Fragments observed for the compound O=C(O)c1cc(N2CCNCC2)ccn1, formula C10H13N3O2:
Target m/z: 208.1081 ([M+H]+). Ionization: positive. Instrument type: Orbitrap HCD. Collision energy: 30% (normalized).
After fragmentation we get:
dominant, >30%: m/z 208.1080 [C10H14N3O2+] / 180.1132 [C9H14N3O+] / 164.1182 [C9H14N3+]
intermediate, 5-30%: m/z 121.0760 [C7H9N2+] / 80.0494 [C5H6N+]
minor, <5%: m/z 162.1027 [C9H12N3+] / 135.0917 [C8H11N2+] / 107.0604 [C6H7N2+] / 94.0651 / 93.0573
